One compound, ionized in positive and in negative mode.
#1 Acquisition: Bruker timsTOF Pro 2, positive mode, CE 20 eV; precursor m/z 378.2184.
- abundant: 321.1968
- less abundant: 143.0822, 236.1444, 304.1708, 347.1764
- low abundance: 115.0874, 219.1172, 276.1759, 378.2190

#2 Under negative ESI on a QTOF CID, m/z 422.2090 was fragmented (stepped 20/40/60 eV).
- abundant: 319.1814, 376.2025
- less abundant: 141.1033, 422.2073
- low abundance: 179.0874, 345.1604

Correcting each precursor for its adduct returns 377.2111 from 378.2184 as [M+H]+; 377.2108 from 422.2090 as [M+HCOO]-.
Question: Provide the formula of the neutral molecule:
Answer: C23H27N3O2
Question: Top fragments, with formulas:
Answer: from the [M+H]+ precursor, 347.1764 C22H23N2O2+; 321.1968 C21H25N2O+; 304.1708 C21H22NO+; 236.1444 C17H18N+; 143.0822 C6H11N2O2+
Question: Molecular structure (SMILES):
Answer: CNC(=O)NC(C)(C)C(=O)NCC1CC2c3ccccc3C1c1ccccc12
